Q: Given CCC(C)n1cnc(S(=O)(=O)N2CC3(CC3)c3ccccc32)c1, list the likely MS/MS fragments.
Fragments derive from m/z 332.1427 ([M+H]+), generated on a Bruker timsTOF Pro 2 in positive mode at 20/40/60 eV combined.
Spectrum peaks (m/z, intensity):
89.0391/2(C7H5+) 90.0468/5(C7H6+) 117.0579/100(C8H7N+) 130.0655/37(C9H8N+) 144.0811/23(C10H10N+) 145.0888/35(C10H11N+) 171.0592/3(C7H11N2OS+) 276.0807/4(C13H14N3O2S+) 332.1432/14(C17H22N3O2S+)
CCS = 174.7
